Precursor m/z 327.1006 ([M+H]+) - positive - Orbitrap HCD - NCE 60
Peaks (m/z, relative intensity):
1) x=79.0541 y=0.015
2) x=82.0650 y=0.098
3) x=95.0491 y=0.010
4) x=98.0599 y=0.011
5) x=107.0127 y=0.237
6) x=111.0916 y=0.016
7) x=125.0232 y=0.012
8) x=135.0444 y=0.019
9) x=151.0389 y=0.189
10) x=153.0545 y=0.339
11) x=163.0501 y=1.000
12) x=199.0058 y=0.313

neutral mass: 326.0936
formula: C14H18N2O5S
groups: amide; sulfonamide; benzene ring; piperidine
smiles: NC(=O)C1CCN(S(=O)(=O)c2ccc3c(c2)OCCO3)CC1
